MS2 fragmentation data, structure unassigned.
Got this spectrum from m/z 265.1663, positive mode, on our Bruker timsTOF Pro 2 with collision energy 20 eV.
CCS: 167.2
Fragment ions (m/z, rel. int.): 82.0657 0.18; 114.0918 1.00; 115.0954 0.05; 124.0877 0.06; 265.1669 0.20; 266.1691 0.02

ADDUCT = [M+H]+
NEUTRAL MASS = 264.1586
PRECURSOR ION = C13H21N4O2+
FRAGMENTS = 124.0877 C6H10N3+, 114.0918 C6H12NO+, 82.0657 C5H8N+
FORMULA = C13H20N4O2
RDBE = 6
GROUPS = amide, methoxy, tertiary amine, pyrrolidine, pyrimidine
SMILES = CCc1ncc(NC(=O)C2CC(OC)CN2C)cn1
